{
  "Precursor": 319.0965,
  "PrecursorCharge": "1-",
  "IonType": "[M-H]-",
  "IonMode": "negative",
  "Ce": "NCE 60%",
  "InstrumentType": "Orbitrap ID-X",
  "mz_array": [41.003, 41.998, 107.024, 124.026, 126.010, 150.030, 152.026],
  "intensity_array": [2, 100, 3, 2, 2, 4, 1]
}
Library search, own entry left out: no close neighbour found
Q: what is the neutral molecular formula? C15H17ClN4O2
Main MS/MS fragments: 41.998 CNO-
What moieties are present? tertiary amine, aniline nitrogen, benzene ring, piperazine, pyrimidine, aryl chloride
SMILES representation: O=c1cc(CN2CCN(c3ccc(Cl)cc3)CC2)[nH]c(=O)[nH]1
